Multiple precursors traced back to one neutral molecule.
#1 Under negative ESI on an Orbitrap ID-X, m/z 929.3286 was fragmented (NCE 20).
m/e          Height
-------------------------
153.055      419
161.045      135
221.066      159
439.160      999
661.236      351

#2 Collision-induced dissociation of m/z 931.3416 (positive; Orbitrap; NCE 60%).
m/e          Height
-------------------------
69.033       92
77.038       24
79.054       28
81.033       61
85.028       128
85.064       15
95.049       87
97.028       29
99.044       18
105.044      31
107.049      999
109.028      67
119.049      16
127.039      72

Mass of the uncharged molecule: 930.3359 from 929.3286 as [M-H]-; 930.3343 from 931.3416 as [M+H]+.
Deduce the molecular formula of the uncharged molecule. C42H58O23
Fragmentation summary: from the [M+H]+ precursor, 127.039 C6H7O3+; 109.028 C6H5O2+; 107.049 C7H7O+; 85.028 C4H5O2+; 69.033 C4H5O+
What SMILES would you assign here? OC1C(CO)OC(Oc2ccc(COC(=O)C(CC(=O)OCc3ccc(OC4OC(CO)C(O)C(O)C4O)cc3)(CC(C)C)OC3OC(COC(C)=O)C(O)C(O)C3O)cc2)C(O)C1O
Name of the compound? Gymnoside III
